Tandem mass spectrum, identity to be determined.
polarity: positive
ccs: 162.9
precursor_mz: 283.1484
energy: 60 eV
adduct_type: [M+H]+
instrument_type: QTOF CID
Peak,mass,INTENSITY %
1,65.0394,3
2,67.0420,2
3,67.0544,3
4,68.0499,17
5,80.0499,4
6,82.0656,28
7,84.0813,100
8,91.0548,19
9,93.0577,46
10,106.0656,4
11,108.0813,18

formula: C14H22N2O2S
smiles: CCS(=O)(=O)N1CCC(Nc2ccc(C)cc2)CC1
